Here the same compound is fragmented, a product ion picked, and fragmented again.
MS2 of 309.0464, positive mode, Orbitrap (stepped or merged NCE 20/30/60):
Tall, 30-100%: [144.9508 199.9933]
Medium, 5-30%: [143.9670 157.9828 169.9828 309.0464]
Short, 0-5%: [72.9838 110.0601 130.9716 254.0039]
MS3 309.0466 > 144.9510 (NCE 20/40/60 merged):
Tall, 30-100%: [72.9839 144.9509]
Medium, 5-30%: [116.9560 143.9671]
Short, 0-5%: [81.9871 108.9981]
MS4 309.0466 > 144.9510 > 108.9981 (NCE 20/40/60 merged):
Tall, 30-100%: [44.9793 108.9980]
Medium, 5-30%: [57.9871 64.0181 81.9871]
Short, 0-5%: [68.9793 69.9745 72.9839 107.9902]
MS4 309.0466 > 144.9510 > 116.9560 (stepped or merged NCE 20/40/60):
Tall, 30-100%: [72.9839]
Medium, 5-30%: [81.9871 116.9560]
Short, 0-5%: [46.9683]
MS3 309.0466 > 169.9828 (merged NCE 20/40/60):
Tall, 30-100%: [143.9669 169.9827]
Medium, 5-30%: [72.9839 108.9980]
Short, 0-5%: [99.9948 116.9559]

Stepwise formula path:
C14H14ClN2O2S+ -(C9H12N2O)-> C5H2ClOS+ -(CO)-> C4H2ClS+
C14H14ClN2O2S+ -(C7H9NO2)-> C7H5ClNS+
Question: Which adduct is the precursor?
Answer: [M+H]+
Question: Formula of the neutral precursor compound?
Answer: C14H13ClN2O2S
Question: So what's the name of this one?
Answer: 4-{[1-(5-chlorothiophene-2-carbonyl)azetidin-3-yl]oxy}-2-methylpyridine
Question: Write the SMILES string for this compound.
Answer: Cc1cc(OC2CN(C(=O)c3ccc(Cl)s3)C2)ccn1
